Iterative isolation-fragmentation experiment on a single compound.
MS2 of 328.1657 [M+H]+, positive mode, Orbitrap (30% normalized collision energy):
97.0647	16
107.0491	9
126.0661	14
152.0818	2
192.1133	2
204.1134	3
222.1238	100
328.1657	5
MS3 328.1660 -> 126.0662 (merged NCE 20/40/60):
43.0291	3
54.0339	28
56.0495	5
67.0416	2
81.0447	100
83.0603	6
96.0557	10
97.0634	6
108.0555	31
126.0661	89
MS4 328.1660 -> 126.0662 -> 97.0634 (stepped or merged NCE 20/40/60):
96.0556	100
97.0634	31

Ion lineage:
C18H22N3O3+ -(C13H14O2)-> C5H8N3O+ -(CHO)-> C4H7N3+
Provide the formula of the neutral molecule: C18H21N3O3
Resolved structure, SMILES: OCc1ccnc(N2Cc3ccccc3OC3(CCOCC3)C2)n1
